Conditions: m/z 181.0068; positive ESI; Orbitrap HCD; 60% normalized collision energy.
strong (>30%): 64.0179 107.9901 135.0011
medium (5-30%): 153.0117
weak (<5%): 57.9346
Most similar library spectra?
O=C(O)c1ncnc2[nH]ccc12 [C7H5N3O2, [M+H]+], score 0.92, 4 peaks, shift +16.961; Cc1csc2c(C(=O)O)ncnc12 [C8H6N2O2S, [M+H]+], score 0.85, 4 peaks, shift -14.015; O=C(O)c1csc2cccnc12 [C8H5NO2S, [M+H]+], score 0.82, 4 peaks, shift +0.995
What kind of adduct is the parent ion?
[M+H]+
Neutral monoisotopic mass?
179.9993
Formulas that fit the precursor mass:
C7H4N2O2S (+1.0 ppm), C6H6ClFO3 (+3.2 ppm), C5H6FO4P (+4.2 ppm); 4 CHNOPSFCl formulas within 5 ppm
Formula:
C7H4N2O2S
Canonical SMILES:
O=C(O)c1ncnc2sccc12
